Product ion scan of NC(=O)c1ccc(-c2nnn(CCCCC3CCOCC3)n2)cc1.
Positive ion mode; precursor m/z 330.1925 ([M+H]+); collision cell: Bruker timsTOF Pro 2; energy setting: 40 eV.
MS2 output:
79.055; 12 "C6H7+"
81.070; 18 "C6H9+"
89.039; 100 "C7H5+"
91.055; 13
106.066; 13
116.050; 16
117.034; 30
121.052; 18 "C5H5N4+"
145.040; 12
147.057; 36
162.067; 11 "C8H8N3O+"
190.073; 27 "C8H8N5O+"
CCS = 171.7
